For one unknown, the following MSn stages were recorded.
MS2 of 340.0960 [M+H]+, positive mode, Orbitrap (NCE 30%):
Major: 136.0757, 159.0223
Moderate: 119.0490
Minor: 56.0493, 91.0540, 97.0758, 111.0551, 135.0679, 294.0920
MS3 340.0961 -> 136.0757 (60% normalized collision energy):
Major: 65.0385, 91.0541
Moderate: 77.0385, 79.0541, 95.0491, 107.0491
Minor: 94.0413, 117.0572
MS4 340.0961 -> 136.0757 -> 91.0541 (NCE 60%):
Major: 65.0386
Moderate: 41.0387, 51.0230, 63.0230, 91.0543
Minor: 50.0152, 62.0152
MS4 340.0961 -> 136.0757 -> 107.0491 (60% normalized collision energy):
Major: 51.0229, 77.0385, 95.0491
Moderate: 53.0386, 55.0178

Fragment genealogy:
C14H18N3O5S+ -(C6H8N2O4S)-> C8H10NO+ -(CH3NO)-> C7H7+
C14H18N3O5S+ -(C6H8N2O4S)-> C8H10NO+ -(CH3N)-> C7H7O+
Write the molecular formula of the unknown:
C14H17N3O5S
Canonical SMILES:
Cc1c(S(=O)(=O)NC(Cc2ccc(O)cc2)C(=O)O)cnn1C
